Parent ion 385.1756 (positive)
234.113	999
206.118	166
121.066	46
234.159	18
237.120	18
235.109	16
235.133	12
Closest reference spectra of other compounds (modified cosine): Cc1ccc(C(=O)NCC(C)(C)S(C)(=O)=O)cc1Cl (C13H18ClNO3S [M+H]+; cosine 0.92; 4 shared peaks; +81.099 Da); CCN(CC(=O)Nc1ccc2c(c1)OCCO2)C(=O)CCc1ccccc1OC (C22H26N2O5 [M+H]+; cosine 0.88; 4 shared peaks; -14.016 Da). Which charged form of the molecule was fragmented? [M+H]+. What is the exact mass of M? 384.1685. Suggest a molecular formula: C21H24N2O5. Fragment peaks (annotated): 234.113 C13H16NO3+, 206.118 C12H16NO2+, 121.066 C8H9O+. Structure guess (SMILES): CCN(CC(=O)Nc1ccc2c(c1)OCCO2)C(=O)Cc1ccc(OC)cc1. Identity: N-(2,3-dihydro-1,4-benzodioxin-6-yl)-2-[N-ethyl-2-(4-methoxyphenyl)acetamido]acetamide. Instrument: Bruker timsTOF Pro 2. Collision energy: 20 eV. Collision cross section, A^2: 277.8.
